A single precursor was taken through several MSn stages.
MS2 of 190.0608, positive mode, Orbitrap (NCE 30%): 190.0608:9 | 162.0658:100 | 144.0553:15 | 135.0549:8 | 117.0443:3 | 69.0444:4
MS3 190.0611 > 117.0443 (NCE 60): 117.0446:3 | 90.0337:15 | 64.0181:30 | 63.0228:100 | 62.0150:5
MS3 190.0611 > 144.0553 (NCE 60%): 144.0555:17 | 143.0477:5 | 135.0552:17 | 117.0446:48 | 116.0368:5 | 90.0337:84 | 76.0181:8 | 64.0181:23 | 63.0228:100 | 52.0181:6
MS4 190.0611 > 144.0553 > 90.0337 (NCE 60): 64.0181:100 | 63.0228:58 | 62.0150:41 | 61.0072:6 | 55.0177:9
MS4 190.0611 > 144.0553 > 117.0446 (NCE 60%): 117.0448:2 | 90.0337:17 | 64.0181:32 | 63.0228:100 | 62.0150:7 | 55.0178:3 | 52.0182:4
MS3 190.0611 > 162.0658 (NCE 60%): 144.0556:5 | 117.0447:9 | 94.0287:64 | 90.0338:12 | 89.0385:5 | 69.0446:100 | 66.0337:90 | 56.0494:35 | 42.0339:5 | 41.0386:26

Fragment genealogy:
C9H8N3O2+ -(CH2O2)-> C8H6N3+ -(C2H2N2)-> C6H4N+
C9H8N3O2+ -(CH2O2)-> C8H6N3+ -(CHN)-> C7H5N2+
C9H8N3O2+ -(CO)-> C8H8N3O+
Ion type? [M+H]+. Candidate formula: C9H7N3O2. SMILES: O=C(O)c1cccc(-n2cccn2)n1. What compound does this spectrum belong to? 6-(1H-pyrazol-1-yl)pyridine-2-carboxylic acid.
